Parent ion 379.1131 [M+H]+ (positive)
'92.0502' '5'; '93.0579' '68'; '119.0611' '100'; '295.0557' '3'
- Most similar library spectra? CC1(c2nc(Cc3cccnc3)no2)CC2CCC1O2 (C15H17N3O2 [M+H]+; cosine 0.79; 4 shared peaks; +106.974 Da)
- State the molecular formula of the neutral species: C18H19FN2O4S
- Groups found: sulfonamide; benzene ring; pyridine; aryl fluoride
- Putative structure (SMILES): C1(Oc2ccc(S(=O)(=O)N3CCc4cnccc43)cc2F)CCOCC1
- Any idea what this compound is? 1-[3-fluoro-4-(oxan-4-yloxy)benzenesulfonyl]-1H,2H,3H-pyrrolo[3,2-c]pyridine
- Instrument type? Bruker timsTOF Pro 2
- Collision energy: 60 eV
- CCS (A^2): 194.7
